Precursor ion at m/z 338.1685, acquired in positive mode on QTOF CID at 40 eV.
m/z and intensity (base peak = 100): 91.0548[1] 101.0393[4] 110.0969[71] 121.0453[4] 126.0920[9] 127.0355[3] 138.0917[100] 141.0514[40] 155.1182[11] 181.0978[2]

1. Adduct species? [M+H]+
2. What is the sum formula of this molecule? C17H21F2N3O2
3. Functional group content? urea, benzene ring, aryl fluoride
4. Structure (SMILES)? CC(NC(=O)NCc1nc(C(C)(C)C)co1)c1cccc(F)c1F
